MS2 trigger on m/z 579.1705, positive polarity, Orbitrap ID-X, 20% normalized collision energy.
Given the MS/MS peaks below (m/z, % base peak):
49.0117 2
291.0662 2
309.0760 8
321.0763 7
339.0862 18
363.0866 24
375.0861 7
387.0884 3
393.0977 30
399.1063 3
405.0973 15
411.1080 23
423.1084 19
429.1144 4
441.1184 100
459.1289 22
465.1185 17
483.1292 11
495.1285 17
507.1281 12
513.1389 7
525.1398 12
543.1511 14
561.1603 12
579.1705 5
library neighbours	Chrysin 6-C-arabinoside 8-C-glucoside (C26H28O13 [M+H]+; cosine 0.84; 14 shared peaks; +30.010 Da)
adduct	[M+H]+
neutral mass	578.1636
formula	C27H30O14
precursor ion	C27H31O14+
class	Flavonoids / Flavonoid glycosides
np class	Shikimates and Phenylpropanoids > Flavonoids > Flavones
name	chrisin-6,8-C-glycoside
smiles	O=c1cc(-c2ccccc2)oc2c(C3OC(CO)C(O)C(O)C3O)c(O)c(C3OC(CO)C(O)C(O)C3O)c(O)c12
reported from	Passiflora quadrangularis, Lychnophora ericoides
